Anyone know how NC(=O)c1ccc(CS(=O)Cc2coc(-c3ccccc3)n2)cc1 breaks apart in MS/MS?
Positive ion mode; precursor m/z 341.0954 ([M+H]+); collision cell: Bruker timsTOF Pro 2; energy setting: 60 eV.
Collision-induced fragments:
strong (30-100%): 103.0547 104.0510. medium (5-30%): 77.0391 106.0657 130.0656 159.0691.
